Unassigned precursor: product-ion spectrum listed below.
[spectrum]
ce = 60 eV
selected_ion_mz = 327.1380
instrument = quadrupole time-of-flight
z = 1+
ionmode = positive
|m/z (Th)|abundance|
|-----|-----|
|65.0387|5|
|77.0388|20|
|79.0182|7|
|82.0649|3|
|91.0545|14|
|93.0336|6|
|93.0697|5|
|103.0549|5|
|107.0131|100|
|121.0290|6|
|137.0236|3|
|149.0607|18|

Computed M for [M+H]+: 327.1380 - 1.0073 = 326.1307
Formula: C15H22N2O4S, +2.1 ppm, RDBE 6 (one of 53 candidates at 10 ppm).
Main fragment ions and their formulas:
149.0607 C9H9O2+, loss of C6H14N2O2S
107.0131 C6H3O2+, loss of C9H20N2O2S
91.0545 C7H7+, loss of C8H16N2O4S
79.0182 C5H3O+, loss of C10H20N2O3S
77.0388 C6H5+, loss of C9H18N2O4S; phenyl
Suggested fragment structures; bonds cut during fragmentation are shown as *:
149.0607 *c1ccc2c(c1)OCCCO2
Final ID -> CC1CC(N)CCN1S(=O)(=O)c1ccc2c(c1)OCCCO2 | C15H22N2O4S
